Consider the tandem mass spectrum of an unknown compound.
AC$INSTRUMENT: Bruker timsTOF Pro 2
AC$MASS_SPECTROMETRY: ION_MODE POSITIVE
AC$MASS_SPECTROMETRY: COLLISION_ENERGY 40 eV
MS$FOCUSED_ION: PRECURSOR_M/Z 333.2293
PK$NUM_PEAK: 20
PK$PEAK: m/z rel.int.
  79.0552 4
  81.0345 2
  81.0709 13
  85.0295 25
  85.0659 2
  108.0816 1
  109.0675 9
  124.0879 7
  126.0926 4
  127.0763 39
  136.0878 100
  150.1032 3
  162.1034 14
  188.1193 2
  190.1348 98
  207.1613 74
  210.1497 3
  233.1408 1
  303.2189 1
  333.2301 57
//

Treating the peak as [M+H]+ leaves a neutral of 333.2293 - 1.0073 = 332.2220 Da.
15 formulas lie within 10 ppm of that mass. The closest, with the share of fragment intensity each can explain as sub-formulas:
C15H29FN4O3 -1.0 ppm, 100%
C18H28N4O2 +2.4 ppm, 98%
C16H33N2O3P -2.6 ppm, 98%
Parsimony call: C18H28N4O2 (+2.4 ppm, RDBE 7) beats C15H29FN4O3, which covers the fragments equally but needs more heteroatom kinds.
Proposed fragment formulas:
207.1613 C11H19N4+, loss of C7H10O2
190.1348 C11H16N3+, loss of C7H13NO2
162.1034 C9H12N3+, loss of C9H17NO2
136.0878 C7H10N3+, loss of C11H19NO2
127.0763 C7H11O2+, loss of C11H18N4
85.0295 C4H5O2+, loss of C14H24N4
81.0709 C6H9+, loss of C12H20N4O2
Compound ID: N-[1-(6-ethylpyrimidin-4-yl)piperidin-4-yl]-3-(oxolan-2-yl)propanamide; molecular formula C18H28N4O2; SMILES CCc1cc(N2CCC(NC(=O)CCC3CCCO3)CC2)ncn1
